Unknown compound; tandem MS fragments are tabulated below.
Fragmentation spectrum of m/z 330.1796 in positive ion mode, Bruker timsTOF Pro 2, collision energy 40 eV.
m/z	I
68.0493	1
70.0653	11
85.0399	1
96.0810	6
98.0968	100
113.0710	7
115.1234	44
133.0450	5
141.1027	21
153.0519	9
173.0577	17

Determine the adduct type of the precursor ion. [M+H]+. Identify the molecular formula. C16H22F3N3O. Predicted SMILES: CCN1CCC(NC(=O)NCc2ccccc2CC(F)(F)F)C1. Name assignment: 3-(1-ethylpyrrolidin-3-yl)-1-{[2-(2,2,2-trifluoroethyl)phenyl]methyl}urea.
